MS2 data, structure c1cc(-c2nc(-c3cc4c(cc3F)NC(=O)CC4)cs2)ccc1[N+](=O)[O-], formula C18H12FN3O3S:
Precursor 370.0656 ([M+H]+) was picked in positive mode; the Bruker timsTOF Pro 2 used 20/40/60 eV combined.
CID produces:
#m/z|intensità|assegnazione
148.0552|54|C9H7FN+
165.0174|22|
166.0251|22|
178.0114|22|C9H5FNS+
192.0283|83|C10H7FNS+
193.0364|112|C10H8FNS+
221.0311|116|
282.0617|41|
295.0744|27|
312.0747|71|
323.0660|34|C18H12FN2OS+
324.0735|650|
326.0677|27|
340.0634|30|
370.0655|1000|C18H13FN3O3S+
CCS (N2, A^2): 188.6
